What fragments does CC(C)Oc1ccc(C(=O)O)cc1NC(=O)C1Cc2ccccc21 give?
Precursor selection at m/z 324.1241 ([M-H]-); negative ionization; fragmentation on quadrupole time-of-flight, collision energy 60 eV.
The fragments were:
tall (above 30% of base peak): 107.039 [C6H5NO-] 108.046 [C6H6NO-] 131.050 [C9H7O-] 134.024 [C7H4NO2-] 144.046 [C9H6NO-] | medium (5-30%): 92.028 [C6H4O-] 106.030 [C6H4NO-] 118.029 [C7H4NO-] 193.067 208.076 [C14H10NO-] 234.056 [C15H8NO2-] 237.076 | short (below 5%): 130.041 [C9H6O-] 133.017 [C7H3NO2-]
Collision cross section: 185.5
